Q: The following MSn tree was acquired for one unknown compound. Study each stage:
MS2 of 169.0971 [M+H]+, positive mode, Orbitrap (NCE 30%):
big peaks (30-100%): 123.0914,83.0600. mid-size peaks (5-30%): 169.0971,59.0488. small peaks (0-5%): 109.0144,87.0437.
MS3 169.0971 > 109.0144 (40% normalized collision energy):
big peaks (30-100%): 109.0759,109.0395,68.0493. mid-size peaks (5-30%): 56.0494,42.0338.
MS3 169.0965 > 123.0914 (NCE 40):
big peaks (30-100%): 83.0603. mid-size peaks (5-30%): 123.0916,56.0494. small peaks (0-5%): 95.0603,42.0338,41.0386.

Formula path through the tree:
C8H13N2O2+ -(CH2O2)-> C7H11N2+
Candidate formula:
C8H12N2O2
Assigned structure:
Cc1ccn(C(C)(C)C(=O)O)n1
Name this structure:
2-methyl-2-(3-methyl-1H-pyrazol-1-yl)propanoic acid
